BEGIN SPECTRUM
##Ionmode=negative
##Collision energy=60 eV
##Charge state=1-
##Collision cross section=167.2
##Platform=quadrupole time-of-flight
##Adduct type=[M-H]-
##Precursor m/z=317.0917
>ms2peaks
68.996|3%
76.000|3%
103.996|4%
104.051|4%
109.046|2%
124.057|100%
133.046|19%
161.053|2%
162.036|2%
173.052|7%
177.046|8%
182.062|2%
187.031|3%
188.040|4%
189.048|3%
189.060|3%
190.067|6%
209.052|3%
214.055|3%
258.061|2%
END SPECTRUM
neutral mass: 318.0991
precursor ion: C14H13F4N2O2-
fragments: 177.046 C9H6FN2O-, 173.052 C10H6FN2-, 124.057 C7H7FN-
formula: C14H14F4N2O2
rdbe: 7
groups: amide, benzene ring, trifluoromethyl, aryl fluoride
smiles: Cc1c(F)cc(C(=O)NCC(F)(F)F)cc1NC(=O)C1CC1
